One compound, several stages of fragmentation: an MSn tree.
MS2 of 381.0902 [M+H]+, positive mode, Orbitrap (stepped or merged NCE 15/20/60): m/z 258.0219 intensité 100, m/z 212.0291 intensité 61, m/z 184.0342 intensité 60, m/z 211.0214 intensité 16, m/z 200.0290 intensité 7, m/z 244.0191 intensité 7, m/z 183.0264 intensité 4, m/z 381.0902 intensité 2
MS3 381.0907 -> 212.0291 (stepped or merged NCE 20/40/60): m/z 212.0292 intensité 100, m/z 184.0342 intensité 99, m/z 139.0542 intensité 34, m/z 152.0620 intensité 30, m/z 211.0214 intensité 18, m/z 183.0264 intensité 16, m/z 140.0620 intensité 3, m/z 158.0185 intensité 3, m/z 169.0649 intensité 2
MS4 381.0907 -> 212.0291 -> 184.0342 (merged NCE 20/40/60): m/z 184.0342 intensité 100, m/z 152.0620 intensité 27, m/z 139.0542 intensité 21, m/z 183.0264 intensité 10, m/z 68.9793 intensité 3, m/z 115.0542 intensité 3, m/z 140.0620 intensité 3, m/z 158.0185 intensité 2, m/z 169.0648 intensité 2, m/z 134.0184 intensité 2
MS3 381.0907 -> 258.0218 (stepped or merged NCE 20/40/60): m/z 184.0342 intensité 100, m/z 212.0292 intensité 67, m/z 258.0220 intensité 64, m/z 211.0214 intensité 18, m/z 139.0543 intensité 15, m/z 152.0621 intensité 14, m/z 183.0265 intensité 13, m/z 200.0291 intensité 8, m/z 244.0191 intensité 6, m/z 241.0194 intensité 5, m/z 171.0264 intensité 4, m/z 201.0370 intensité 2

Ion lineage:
C20H17N2O4S+ -(C7H9N2O3)-> C13H8OS+ -(CO)-> C12H8S+
C20H17N2O4S+ -(C7H9NO)-> C13H8NO3S+
Formula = C20H16N2O4S
Smiles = COc1ccccc1NC(=O)c1ccccc1Sc1ccc([N+](=O)[O-])cc1
Name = RN-18
